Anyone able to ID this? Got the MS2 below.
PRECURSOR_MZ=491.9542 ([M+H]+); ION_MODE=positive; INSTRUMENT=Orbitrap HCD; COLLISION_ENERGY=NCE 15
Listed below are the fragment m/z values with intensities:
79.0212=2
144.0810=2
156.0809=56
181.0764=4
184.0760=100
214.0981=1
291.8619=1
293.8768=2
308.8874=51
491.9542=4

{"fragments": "308.8874 C7H7Br2N2O2+, 184.0760 C12H10NO+, 181.0764 C12H9N2+, 156.0809 C11H10N+", "formula": "C19H15Br2N3O3", "rdbe": "13", "groups": "amide, phenol, aniline nitrogen, benzene ring, aryl bromide", "smiles": "O=C(CNc1ccc2ccccc2c1)NN=Cc1cc(Br)c(O)c(Br)c1O"}
